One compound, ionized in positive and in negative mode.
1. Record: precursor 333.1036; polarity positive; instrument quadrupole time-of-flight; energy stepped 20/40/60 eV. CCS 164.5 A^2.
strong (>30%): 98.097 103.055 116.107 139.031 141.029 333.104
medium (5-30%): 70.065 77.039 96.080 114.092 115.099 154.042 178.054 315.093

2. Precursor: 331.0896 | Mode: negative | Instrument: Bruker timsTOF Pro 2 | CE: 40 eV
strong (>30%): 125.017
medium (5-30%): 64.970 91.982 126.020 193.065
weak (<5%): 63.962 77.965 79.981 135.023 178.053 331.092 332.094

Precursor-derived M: 332.0963 from 333.1036 as [M+H]+, 332.0969 from 331.0896 as [M-H]-.
- Best-fit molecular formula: C14H21ClN2O3S
- For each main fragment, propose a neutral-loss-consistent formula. from the [M+H]+ precursor, 139.031 C8H8Cl+; 116.107 C6H14NO+; 103.055 C8H7+; 98.097 C6H12N+; 70.065 C4H8N+
- Structure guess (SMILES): CC1CN(S(=O)(=O)NCCc2cccc(Cl)c2)CC(C)O1
